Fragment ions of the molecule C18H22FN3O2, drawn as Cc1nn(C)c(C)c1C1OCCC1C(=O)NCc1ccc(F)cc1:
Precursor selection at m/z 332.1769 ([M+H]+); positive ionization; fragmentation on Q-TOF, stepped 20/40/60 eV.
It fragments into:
strong (>30%): 109.0459 332.1789
medium (5-30%): 111.0927 181.1344
weak (<5%): 83.0304 123.0927 163.1237
